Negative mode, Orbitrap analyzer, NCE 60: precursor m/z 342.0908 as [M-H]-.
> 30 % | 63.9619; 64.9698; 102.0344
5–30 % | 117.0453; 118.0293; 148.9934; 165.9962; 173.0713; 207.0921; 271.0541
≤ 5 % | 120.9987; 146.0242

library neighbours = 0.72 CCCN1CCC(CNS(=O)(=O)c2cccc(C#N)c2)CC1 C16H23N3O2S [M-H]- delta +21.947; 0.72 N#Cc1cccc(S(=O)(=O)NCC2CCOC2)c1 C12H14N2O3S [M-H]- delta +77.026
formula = C17H17N3O3S
precursor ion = C17H16N3O3S-
smiles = CCc1nnc(-c2cccc(S(=O)(=O)NCc3ccccc3)c2)o1
